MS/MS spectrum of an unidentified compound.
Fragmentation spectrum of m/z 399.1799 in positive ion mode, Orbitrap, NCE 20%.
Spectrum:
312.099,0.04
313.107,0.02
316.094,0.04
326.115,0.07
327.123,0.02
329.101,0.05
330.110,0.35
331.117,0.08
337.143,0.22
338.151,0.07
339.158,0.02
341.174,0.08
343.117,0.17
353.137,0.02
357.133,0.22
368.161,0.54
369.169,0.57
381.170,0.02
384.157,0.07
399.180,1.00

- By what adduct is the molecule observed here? [M+H-H2O]+
- State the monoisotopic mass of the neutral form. 416.1835
- What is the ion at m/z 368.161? C22H24O5+
- Identify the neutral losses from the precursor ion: CH2O (formaldehyde) to 369.169
- Provide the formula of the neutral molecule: C23H28O7
- Ring/double-bond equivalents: 10
- Structure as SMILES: COc1cc2c(c(OC)c1OC)-c1c(cc3c(c1OC)OCO3)CC(C)C(C)C2O
- Any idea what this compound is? Gomisin O
